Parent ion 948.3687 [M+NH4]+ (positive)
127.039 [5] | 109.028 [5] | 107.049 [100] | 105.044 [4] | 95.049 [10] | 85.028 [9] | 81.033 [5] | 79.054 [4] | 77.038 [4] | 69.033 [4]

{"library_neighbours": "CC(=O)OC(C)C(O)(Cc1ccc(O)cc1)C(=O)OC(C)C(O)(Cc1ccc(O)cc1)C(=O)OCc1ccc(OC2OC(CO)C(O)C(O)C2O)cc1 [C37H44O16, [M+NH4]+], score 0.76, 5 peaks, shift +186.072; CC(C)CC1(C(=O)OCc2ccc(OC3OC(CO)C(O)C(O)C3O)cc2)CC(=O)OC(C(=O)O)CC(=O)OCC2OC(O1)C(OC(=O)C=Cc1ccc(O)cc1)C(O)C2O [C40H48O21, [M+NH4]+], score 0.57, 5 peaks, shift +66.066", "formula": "C42H58O23", "fragments": "107.049 C7H7O+; 85.028 C4H5O2+; 81.033 C5H5O+", "class": "Organic oxygen compounds / Organooxygen compounds", "smiles": "c1(COC(=O)C(CC(=O)OCc2ccc(OC3OC(CO)C(O)C(O)C3O)cc2)(CC(C)C)OC2OC(COC(C)=O)C(O)C(O)C2O)ccc(OC2OC(CO)C(O)C(O)C2O)cc1", "name": "Gymnoside III", "main_family": "Orchidaceae", "instrument": "Orbitrap ID-X", "collision_energy": "NCE 60%"}
